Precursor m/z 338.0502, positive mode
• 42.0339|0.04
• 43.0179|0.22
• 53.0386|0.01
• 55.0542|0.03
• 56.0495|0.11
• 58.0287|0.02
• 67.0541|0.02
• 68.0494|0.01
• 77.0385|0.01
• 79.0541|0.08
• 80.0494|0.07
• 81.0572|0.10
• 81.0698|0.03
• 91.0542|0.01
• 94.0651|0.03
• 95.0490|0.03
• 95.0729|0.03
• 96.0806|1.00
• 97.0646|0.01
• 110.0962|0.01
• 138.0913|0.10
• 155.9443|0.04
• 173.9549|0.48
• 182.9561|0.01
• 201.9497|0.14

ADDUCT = [M+H]+
FORMULA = C14H16BrN3O2
PRECURSOR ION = C14H17BrN3O2+
FRAGMENTS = 155.9443 C5H3BrN+; 138.0913 C8H12NO+; 96.0806 C6H10N+; 80.0494 C5H6N+; 56.0495 C3H6N+
SMILES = Cc1noc(C)c1C(C)(C)NC(=O)c1ccc(Br)cn1
INSTRUMENT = Orbitrap ID-X
COLLISION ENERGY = NCE 60
